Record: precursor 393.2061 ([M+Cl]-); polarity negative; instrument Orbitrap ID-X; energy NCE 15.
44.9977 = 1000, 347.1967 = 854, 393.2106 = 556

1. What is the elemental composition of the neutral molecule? C20H30N4O2
2. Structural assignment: CN(C(=O)C1CC2(CCC2)C1)C1CCCN(C(=O)Cc2ccn[nH]2)CC1
